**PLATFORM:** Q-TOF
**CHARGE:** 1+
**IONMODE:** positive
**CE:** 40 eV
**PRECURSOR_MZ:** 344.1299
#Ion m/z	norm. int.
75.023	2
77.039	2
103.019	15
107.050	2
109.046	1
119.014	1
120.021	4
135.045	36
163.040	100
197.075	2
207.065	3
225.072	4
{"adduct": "[M+H]+", "neutral_mass": "343.1220", "candidate_formulas": "C12H18FN7O2S (-0.1 ppm), C10H20F2N5O4P (+1.5 ppm), C19H18FNO4 (+1.9 ppm), C22H17NO3 (+5.2 ppm), C17H17F4NO2 (+9.0 ppm); 66 CHNOPSFCl formulas within 10 ppm", "formula": "C19H18FNO4", "smiles": "COC(=O)c1ccc(C(=O)N2CCOC(c3ccccc3F)C2)cc1", "name": "methyl 4-[2-(2-fluorophenyl)morpholine-4-carbonyl]benzoate"}
